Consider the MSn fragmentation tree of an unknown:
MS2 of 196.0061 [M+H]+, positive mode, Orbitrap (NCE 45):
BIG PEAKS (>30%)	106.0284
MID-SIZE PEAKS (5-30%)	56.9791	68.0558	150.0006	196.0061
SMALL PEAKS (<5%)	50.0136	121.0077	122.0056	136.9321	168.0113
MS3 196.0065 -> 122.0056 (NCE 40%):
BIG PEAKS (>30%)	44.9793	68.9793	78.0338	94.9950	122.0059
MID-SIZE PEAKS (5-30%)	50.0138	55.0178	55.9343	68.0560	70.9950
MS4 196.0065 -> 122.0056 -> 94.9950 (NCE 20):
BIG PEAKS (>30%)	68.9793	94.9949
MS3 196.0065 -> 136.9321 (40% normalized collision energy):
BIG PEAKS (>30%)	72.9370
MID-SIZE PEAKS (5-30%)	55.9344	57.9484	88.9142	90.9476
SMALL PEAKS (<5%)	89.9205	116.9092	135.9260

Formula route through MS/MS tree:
C8H6NO3S+ -(C2H2O3)-> C6H4NS+ -(CHN)-> C5H3S+
Q: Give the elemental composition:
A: C8H5NO3S
Q: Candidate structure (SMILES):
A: O=C(O)c1csc(-c2ccco2)n1
